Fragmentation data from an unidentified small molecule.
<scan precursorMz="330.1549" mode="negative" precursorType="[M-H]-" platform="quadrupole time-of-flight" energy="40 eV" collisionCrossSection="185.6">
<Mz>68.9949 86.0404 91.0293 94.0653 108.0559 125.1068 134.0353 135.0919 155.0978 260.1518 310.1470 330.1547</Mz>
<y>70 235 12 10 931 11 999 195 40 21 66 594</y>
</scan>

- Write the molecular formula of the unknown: C14H20F3N5O
- What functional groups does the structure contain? tertiary amine, urea, piperazine, trifluoromethyl
- Top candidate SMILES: C1(C)CN(C(=O)Nc2ccnnc2C)CC(C)N1CC(F)(F)F
